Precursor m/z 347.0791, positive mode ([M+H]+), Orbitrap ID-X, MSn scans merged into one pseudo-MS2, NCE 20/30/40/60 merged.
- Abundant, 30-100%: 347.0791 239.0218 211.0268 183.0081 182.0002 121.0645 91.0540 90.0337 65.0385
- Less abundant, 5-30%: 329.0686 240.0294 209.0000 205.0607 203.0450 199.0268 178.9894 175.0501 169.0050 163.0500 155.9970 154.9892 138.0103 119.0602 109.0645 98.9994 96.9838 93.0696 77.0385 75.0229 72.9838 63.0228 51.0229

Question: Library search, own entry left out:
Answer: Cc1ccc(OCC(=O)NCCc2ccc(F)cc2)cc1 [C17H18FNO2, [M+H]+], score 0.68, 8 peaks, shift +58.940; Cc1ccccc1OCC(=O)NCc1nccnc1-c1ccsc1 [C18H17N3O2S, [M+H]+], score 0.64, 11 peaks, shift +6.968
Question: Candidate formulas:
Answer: C14H17F2N2O2PS (+0.5 ppm), C17H15ClN2O4 (-0.6 ppm), C11H24ClN2O2PS2 (+3.7 ppm); 52 CHNOPSFCl formulas within 5 ppm
Question: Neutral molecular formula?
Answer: C17H15ClN2O4
Question: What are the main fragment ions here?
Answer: 239.0218 C10H8ClN2O3+, 211.0268 C9H8ClN2O2+, 182.0002 C8H5ClNO2+
Question: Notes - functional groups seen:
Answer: amide; benzene ring; aryl chloride
Question: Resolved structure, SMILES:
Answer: Cc1ccc(OCC(=O)NN=Cc2cc3c(cc2Cl)OCO3)cc1
Question: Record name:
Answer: N'-[(6-chloro-1,3-benzodioxol-5-yl)methylene]-2-(4-methylphenoxy)acetohydrazide
